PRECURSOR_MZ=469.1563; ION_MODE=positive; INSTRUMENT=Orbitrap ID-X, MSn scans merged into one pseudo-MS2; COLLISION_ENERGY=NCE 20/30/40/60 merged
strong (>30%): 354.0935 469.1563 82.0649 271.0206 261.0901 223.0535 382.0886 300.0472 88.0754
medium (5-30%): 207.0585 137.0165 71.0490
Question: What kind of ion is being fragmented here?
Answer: [M+H]+
Question: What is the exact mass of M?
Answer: 468.1501
Question: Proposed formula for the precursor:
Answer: C20H29N4O5S2+
Question: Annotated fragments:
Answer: 382.0886 C16H20N3O4S2+, 354.0935 C15H20N3O3S2+, 300.0472 C11H14N3O3S2+, 271.0206 C10H11N2O3S2+, 261.0901 C10H17N2O4S+, 207.0585 C10H11N2OS+, 88.0754 C4H10NO+, 82.0649 C5H8N+
Question: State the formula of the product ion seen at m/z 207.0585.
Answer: C10H11N2OS+
Question: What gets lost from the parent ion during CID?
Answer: C4H9NO (morpholine) to 382.0886
Question: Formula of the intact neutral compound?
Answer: C20H28N4O5S2
Question: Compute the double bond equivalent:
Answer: 9
Question: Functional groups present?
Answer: amide, sulfonamide, piperidine, morpholine, thiophene
Question: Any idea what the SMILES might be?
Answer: Cc1sc(-c2noc(C(C)C)n2)cc1S(=O)(=O)N1CCC(C(=O)N2CCOCC2)CC1
